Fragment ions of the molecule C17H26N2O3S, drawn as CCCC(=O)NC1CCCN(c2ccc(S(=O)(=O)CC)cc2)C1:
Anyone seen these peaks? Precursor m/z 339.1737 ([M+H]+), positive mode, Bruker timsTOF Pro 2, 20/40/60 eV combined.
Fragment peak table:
strong (>30%): 159.1048 252.1057 339.1740
medium (5-30%): 84.0808 130.0654 131.0732 154.1231 158.0967 224.0749 254.1040 269.1321
weak (<5%): 198.0587
Collision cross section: 188.8
